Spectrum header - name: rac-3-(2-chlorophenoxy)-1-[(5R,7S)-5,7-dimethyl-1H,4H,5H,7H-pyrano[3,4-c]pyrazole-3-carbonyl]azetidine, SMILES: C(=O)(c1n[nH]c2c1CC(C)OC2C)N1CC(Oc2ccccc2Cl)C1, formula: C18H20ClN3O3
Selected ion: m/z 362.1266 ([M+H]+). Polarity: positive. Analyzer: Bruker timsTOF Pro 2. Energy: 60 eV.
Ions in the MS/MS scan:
High [over 30%]: [135.0558 [C7H7N2O+]]
Mid [5 to 30%]: [77.0398 [C6H5+] 179.0821 [C9H11N2O2+]]
Low [up to 5%]: [67.0190 [C4H3O+] 80.0506 103.0548 [C8H7+]]
Ion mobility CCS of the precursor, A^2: 187.5
